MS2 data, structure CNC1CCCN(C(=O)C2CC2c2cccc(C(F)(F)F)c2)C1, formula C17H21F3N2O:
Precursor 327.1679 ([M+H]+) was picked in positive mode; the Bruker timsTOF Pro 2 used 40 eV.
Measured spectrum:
#peak_mz	relative abundance (%)
84.082	94
127.055	8
144.058	39
159.042	3
165.052	26
185.058	27
193.047	84
195.043	38
213.053	100
223.049	17
296.127	13
Ion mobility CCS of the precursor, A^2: 184.6
